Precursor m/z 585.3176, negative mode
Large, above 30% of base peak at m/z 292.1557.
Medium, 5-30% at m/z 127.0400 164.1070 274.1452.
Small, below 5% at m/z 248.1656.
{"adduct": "[2M-H]-", "formula": "C16H23NO4", "fragments": "292.1557 C16H22NO4-; 274.1452 C16H20NO3-; 248.1656 C15H22NO2-; 164.1070 C10H14NO-; 127.0400 C6H7O3-", "groups": "carboxylic acid; amide; benzene ring", "smiles": "CC(C)(CC(=O)Nc1cccc(OC(C)CC)c1)C(=O)O", "instrument": "Bruker timsTOF Pro 2", "collision_energy": "40 eV", "ccs": "237.0"}
